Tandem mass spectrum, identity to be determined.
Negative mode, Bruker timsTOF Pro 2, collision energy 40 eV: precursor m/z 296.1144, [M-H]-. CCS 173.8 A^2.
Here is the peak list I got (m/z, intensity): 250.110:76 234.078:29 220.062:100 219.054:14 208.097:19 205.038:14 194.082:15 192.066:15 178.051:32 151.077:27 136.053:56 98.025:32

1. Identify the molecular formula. C14H19NO6
2. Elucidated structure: COc1cc(C(=O)NCC(C)(O)C(=O)O)cc(OC)c1C
3. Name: 3-[(3,5-dimethoxy-4-methylphenyl)formamido]-2-hydroxy-2-methylpropanoic acid
